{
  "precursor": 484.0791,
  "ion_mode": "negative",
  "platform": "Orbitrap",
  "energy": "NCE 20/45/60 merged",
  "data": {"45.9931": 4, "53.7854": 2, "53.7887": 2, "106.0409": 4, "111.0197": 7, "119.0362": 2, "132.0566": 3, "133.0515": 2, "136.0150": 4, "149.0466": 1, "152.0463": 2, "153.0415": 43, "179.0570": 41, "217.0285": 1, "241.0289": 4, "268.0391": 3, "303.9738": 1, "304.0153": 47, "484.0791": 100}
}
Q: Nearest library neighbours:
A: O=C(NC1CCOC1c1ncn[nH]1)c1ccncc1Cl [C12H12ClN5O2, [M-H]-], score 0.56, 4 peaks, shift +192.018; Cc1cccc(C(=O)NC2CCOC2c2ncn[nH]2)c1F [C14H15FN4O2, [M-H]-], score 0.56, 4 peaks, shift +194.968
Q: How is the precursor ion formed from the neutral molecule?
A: [M-H]-
Q: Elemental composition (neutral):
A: C20H17Cl2N9O2
Q: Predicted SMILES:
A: Nc1nc(NCCNc2ncc(-n3ccnc3)c(-c3ccc(Cl)cc3Cl)n2)ccc1[N+](=O)[O-]
